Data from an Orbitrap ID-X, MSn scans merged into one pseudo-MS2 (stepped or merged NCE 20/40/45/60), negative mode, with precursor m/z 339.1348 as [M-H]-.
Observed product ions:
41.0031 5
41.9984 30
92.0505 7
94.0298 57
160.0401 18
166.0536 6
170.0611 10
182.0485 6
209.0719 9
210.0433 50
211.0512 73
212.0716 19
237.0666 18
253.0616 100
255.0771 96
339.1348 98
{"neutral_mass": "340.1423", "fragments": "255.0771 C14H11N2O3-, 253.0616 C14H9N2O3-, 237.0666 C14H9N2O2-, 211.0512 C12H7N2O2-, 210.0433 C12H6N2O2-, 160.0401 C9H6NO2-, 94.0298 C5H4NO-, 41.9984 CNO-", "diagnostic_ions": "41.9984 = cyanate", "formula": "C19H20N2O4", "smiles": "CC(=O)c1cccc(NC(=O)c2ccc(OC3CCOCC3)nc2)c1"}
